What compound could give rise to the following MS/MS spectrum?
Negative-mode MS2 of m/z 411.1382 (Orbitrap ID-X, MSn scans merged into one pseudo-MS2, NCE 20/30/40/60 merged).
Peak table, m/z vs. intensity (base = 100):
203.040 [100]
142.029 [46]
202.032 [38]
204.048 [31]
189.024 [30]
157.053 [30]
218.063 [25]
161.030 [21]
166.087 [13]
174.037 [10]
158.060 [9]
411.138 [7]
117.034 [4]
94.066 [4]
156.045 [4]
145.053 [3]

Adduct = [M-H]-
Neutral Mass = 412.1457
Precursor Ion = C22H23N2O4S-
Fragments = 218.063 C12H12NOS-; 204.048 C11H10NOS-; 202.032 C11H8NOS-; 174.037 C10H8NS-; 166.087 C9H12NO2-; 161.030 C9H7NS-; 158.060 C10H8NO-; 142.029 C9H4NO-
Formula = C22H24N2O4S
Groups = ester; ketone; methoxy; thioether; benzene ring; pyridine
Smiles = c1c(OC)ccc2c(C)cc(SCC(=O)c3[nH]c(C)c(C(=O)OCC)c3C)nc12
Name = ethyl 5-{[(7-methoxy-4-methyl-2-quinolinyl)sulfanyl]acetyl}-2,4-dimethyl-1H-pyrrole-3-carboxylate
